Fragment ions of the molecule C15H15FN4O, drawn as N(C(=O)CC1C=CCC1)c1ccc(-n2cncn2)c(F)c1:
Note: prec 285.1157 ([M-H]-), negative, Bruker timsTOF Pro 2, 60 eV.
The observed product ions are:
88.020=7.0,115.031=26.2,120.025=2.4 "C7H3FN-",127.030=4.2 "C8H3N2-",135.037=96.2,156.043=2.1,170.036=4.0 "C9H4N3O-",174.024=14.7,175.032=100.0,197.047=2.8 "C10H5N4O-",217.054=17.8 "C10H6FN4O-"
